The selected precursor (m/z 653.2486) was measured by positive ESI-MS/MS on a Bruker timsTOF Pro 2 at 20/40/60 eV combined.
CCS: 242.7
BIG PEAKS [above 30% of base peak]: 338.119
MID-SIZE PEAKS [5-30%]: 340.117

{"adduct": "[2M+Na]+", "formula": "C18H21NO2S"}
